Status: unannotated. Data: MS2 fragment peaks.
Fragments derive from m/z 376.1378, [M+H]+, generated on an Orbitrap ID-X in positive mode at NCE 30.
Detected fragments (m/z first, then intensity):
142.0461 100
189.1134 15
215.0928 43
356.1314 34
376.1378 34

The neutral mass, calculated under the [M+H]+ assumption, is 376.1378 - 1.0073 = 375.1305 Da.
At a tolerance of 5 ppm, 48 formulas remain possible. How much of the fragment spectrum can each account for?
C18H16F3N5O -0.5 ppm, 100%
C14H23FN5O2PS +3.0 ppm, 100%
C15H17F4N5O2 -3.5 ppm, 100%
The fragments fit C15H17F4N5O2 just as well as C18H16F3N5O, but the true formula is C18H16F3N5O (-0.5 ppm, RDBE 12).
Reading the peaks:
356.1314 C18H16F2N5O+, loss of hydrogen fluoride (FH)
215.0928 C11H11N4O+, loss of C7H6F3N
189.1134 C10H13N4+, loss of C8H4F3NO
142.0461 C7H6F2N+, loss of C11H11FN4O
Each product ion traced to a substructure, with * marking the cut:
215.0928 *C(=O)NCc1cc(-c2cccnc2)nn1C
189.1134 *NCc1cc(-c2cccnc2)nn1C
Formula C18H16F3N5O - structure Cn1nc(-c2cccnc2)cc1CNC(=O)Nc1ccc(C(F)(F)F)cc1.
